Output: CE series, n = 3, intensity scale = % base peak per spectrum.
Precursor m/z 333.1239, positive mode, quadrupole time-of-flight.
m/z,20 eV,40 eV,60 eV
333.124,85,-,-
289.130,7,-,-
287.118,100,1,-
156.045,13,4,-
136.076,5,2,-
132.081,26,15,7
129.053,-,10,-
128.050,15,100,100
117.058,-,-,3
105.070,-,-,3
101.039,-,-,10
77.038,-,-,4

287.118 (C19H15N2O+) dominates at low energy and 128.050 (C9H6N+) at high energy.
adduct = [M+H]+
formula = C20H16N2O3
smiles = O=C(O)C1c2ccccc2CCN1C(=O)c1ccc2ccccc2n1
name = 2-(quinoline-2-carbonyl)-1,2,3,4-tetrahydroisoquinoline-1-carboxylic acid
